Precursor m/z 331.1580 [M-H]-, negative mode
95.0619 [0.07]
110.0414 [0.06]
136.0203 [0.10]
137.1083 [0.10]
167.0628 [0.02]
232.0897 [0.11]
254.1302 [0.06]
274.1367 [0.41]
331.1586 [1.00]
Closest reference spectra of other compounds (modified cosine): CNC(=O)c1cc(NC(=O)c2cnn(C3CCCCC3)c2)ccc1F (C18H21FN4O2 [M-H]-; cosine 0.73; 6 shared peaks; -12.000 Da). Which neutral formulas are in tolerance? C9H23ClF2N8O (+0.4 ppm), C17H21FN4O2 (+1.3 ppm), C9H26ClFN8S (-6.3 ppm); 41 CHNOPSFCl formulas within 10 ppm. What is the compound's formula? C17H21FN4O2. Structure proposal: CCCn1nc(C)c(C(=O)Nc2ccc(F)c(C(=O)NC)c2)c1C. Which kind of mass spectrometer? Bruker timsTOF Pro 2. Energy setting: stepped 20/40/60 eV. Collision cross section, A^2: 189.0.
